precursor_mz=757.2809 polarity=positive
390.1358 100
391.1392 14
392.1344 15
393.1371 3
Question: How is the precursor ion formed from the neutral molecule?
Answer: [2M+Na]+
Question: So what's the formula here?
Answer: C18H23ClFN3O2
Question: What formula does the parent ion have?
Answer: C36H46Cl2F2N6NaO4+
Question: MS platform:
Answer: Bruker timsTOF Pro 2
Question: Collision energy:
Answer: stepped 20/40/60 eV
Question: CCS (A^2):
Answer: 250.4
